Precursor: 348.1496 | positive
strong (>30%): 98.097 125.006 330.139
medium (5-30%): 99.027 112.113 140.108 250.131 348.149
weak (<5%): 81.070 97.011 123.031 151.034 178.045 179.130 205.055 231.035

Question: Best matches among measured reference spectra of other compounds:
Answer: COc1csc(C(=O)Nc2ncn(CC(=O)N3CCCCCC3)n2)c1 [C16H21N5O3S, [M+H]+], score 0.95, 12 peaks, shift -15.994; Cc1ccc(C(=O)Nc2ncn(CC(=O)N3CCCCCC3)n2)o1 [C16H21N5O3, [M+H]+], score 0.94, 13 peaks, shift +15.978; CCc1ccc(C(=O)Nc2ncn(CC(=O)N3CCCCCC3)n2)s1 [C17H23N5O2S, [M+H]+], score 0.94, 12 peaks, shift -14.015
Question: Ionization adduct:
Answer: [M+H]+
Question: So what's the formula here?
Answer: C16H21N5O2S
Question: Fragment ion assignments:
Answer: 330.139 C16H20N5OS+, 250.131 C11H16N5O2+, 231.035 C10H7N4OS+, 140.108 C8H14NO+, 125.006 C6H5OS+, 112.113 C7H14N+, 99.027 C5H7S+, 98.097 C6H12N+
Question: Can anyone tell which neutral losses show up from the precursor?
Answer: H2O (water) to 330.139
Question: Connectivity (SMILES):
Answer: O=C(Cn1cnc(NC(=O)c2ccc(C)s2)n1)N1CCCCCC1
Question: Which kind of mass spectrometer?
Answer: Bruker timsTOF Pro 2
Question: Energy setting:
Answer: 40 eV
Question: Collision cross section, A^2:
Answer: 188.6
